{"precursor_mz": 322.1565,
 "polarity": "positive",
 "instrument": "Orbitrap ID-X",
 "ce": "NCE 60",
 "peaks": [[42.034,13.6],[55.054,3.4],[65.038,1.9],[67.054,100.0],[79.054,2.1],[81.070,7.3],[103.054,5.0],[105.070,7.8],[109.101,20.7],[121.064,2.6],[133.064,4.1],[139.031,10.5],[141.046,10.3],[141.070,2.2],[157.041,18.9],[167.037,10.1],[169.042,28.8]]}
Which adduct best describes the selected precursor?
[M+H]+
Monoisotopic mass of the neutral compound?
321.1496
Main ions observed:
169.042 C9H10ClO+, 157.041 C8H10ClO+, 109.101 C8H13+, 67.054 C5H7+, 42.034 C2H4N+
The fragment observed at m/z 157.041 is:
C8H10ClO+
What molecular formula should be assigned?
C18H24ClNO2
Translate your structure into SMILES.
Cc1cc(OCC(=O)NCCC2=CCCCC2)cc(C)c1Cl
Structure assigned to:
2-(4-chloro-3,5-dimethylphenoxy)-N-[2-(1-cyclohexen-1-yl)ethyl]acetamide
